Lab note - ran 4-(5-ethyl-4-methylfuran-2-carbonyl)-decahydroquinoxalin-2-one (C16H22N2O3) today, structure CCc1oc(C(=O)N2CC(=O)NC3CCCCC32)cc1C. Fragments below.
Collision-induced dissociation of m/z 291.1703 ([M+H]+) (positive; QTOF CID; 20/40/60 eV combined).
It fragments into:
77.039 2 C6H5+
79.054 7 C6H7+
81.070 13 C6H9+
98.097 5 C6H12N+
110.097 3 C7H12N+
122.037 2 C7H6O2+
123.081 6 C8H11O+
137.060 100 C8H9O2+
153.103 5 C8H13N2O+
181.097 3 C9H13N2O2+
263.176 9 C15H23N2O2+
291.171 35 C16H23N2O3+
Collision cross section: 172.6
